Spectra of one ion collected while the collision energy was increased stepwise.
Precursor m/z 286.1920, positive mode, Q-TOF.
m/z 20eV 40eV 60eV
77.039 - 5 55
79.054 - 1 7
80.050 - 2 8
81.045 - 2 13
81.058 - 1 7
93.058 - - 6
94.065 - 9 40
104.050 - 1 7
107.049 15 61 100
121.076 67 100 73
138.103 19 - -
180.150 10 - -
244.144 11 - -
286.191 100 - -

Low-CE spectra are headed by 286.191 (C17H24N3O+); high-CE spectra are headed by 107.049 (C7H7O+).
adduct	[M+H]+
fragments	244.144 C14H18N3O+, 138.103 C7H12N3+, 121.076 C7H9N2+, 107.049 C7H7O+, 94.065 C6H8N+, 81.045 C4H5N2+, 77.039 C6H5+
formula	C17H23N3O
smiles	CC(C)n1ncc2c1C(NCc1ccc(O)cc1)CCC2
